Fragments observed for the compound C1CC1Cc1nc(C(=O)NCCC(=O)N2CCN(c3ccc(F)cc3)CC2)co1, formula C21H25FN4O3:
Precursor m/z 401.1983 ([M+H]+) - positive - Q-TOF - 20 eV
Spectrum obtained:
MZ: [150.056, 179.082, 181.114, 221.093, 235.125, 401.199]
abundance: [0.022, 0.175, 0.263, 1.000, 0.035, 0.447]
label: [null, "C9H11N2O2+", "C10H14FN2+", "C11H13N2O3+", "C13H16FN2O+", "C21H26FN4O3+"]
Collision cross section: 205.4
